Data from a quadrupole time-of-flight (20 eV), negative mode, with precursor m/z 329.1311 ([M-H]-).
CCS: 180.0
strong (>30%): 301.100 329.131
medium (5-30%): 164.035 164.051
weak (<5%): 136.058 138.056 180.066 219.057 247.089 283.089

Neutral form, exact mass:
330.1380
Formula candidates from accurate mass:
C18H19FN2O3 (+1.2 ppm), C15H23FN2O3S (-9.0 ppm), C15H29Cl2FS (+9.9 ppm); 59 CHNOPSFCl formulas within 10 ppm
Elemental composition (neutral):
C18H19FN2O3
Fragment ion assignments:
301.100 C16H14FN2O3-; 247.089 C13H12FN2O2-; 164.051 C9H7FNO-; 164.035 C8H6NO3-
Neutral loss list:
C2H4 (ethylene) to 301.100
Structural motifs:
amide; benzene ring; furan; aryl fluoride
Which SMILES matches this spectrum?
c1coc(C)c1C(=O)NCC(=O)NC1(c2ccc(F)cc2)CCC1
